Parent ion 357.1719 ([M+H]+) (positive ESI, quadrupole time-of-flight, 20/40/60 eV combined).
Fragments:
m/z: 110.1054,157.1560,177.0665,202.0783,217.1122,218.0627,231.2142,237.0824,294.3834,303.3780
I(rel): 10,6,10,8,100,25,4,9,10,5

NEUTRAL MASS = 356.1649
PRECURSOR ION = C19H22FN4O2+
FRAGMENTS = 217.1122 C13H14FN2+; 177.0665 C9H9N2O2+
FORMULA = C19H21FN4O2
RDBE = 11
GROUPS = tertiary amine; nitrile; benzene ring; piperidine; aryl fluoride
SMILES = N#Cc1ccc(F)cc1CN1CCCCC1c1nnc(C2CCCO2)o1
NAME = 4-fluoro-2-[(2-{5-[(2R)-oxolan-2-yl]-1,3,4-oxadiazol-2-yl}piperidin-1-yl)methyl]benzonitrile
